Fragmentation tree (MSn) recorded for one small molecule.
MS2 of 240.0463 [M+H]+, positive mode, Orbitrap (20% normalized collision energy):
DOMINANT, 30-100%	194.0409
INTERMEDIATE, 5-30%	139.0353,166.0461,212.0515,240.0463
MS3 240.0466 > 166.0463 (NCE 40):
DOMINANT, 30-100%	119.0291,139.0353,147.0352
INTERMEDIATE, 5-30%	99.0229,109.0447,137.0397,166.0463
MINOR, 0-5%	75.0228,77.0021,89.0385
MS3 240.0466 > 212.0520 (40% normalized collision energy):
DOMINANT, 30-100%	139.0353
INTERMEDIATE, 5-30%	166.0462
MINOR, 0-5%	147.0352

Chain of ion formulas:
C11H8F2NO3+ -(C2H2O3)-> C9H6F2N+
C11H8F2NO3+ -(CO)-> C10H8F2NO2+
{"formula": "C11H7F2NO3", "smiles": "O=C(O)Cc1coc(-c2ccc(F)c(F)c2)n1"}
